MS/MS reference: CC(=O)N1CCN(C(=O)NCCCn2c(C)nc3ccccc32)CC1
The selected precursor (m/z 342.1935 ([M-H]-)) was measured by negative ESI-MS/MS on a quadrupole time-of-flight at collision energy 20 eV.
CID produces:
mz | Rel. Int.
342.1950 | 1.000
214.0961 | 0.509
131.0628 | 0.112
127.0871 | 0.990
